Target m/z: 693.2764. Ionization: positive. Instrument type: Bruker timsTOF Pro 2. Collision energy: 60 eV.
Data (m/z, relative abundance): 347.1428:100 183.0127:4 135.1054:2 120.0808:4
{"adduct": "[2M+H]+", "neutral_mass": "346.1351", "precursor_ion": "C36H45N4O6S2+", "fragments": "183.0127 C8H7O3S+; 120.0808 C8H10N+", "formula": "C18H22N2O3S", "rdbe": "9", "groups": "sulfonamide; benzene ring; pyridine", "smiles": "CC(C)C(CNS(=O)(=O)c1ccc2c(c1)CCO2)c1cccnc1", "name": "N-[3-methyl-2-(pyridin-3-yl)butyl]-2,3-dihydro-1-benzofuran-5-sulfonamide"}
